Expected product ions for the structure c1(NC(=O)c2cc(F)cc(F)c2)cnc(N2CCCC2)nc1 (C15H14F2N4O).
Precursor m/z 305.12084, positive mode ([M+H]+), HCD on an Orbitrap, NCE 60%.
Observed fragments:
[m/z:263.07385 height:100 assignment:C12H9F2N4O+, m/z:141.01431 height:81 assignment:C7H3F2O+, m/z:124.05017 height:43 assignment:C5H6N3O+, m/z:303.10559 height:24, m/z:55.05397 height:11 assignment:C4H7+, m/z:305.12128 height:10 assignment:C15H15F2N4O+, m/z:96.05526 height:9 assignment:C4H6N3+, m/z:123.06613 height:8 assignment:C5H7N4+, m/z:164.08159 height:6, m/z:69.04436 height:5, m/z:251.07390 height:4 assignment:C11H9F2N4O+, m/z:138.10225 height:4]
